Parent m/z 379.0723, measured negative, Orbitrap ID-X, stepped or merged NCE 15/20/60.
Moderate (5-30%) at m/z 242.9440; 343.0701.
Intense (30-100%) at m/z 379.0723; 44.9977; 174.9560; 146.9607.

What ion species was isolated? [M+Cl]-
Which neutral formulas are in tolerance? C11H22Cl2N4O4 (+3.2 ppm), C12H22F2N2O3S2 (-3.2 ppm), C17H17ClN4O2 (-3.2 ppm), C14H20N2O6S (-3.8 ppm), C8H18F2N8OS2 (+4.6 ppm); 47 CHNOPSFCl formulas within 5 ppm
Formula: C17H17ClN4O2
Degrees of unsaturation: 11
Suggested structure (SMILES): O=C(NCCn1cc(-c2ccoc2)cn1)NCc1ccc(Cl)cc1
